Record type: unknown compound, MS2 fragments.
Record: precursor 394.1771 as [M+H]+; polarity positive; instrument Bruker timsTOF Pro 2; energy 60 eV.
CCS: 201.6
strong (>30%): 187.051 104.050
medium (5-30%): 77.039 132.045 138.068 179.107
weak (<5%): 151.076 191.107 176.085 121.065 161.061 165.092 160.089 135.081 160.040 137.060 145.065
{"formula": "C22H23N3O4", "groups": "amide, phenol, methoxy, benzene ring, pyrrolidine, pyrazole", "smiles": "COc1cc(OC)cc(C2CCN(C(=O)c3nn(-c4ccccc4)cc3O)C2)c1"}
